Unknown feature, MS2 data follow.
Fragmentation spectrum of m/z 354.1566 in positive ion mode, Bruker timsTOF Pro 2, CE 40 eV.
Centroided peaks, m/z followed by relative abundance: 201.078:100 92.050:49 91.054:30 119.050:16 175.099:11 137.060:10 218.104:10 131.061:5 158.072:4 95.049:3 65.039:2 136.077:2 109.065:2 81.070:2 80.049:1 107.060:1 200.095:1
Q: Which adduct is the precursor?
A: [M+H]+
Q: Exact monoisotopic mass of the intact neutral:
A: 353.1488
Q: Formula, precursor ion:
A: C18H20N5O3+
Q: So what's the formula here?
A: C18H19N5O3
Q: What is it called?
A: 1-[2-hydroxy-1-(3-hydroxyphenyl)ethyl]-3-{1-[(pyridin-2-yl)methyl]-1H-pyrazol-3-yl}urea
Q: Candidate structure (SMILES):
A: C(CO)(NC(=O)Nc1ccn(Cc2ccccn2)n1)c1cccc(O)c1
